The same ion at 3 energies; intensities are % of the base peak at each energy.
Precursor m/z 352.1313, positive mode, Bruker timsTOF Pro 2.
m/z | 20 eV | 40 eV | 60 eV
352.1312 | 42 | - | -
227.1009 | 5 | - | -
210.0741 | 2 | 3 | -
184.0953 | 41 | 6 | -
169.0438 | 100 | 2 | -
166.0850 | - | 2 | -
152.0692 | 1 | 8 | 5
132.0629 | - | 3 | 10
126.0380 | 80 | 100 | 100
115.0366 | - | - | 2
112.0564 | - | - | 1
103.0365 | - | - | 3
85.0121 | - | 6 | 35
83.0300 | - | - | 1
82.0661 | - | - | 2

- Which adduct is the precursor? [M+H]+
- Which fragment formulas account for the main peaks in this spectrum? 184.0953 C7H13F3NO+, 132.0629 C6H8F2N+
- Neutral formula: C14H20F3N3O2S
- Write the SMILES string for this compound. O=C(NC(C)c1csc(C)n1)N1CCC(OC)(C(F)(F)F)CC1
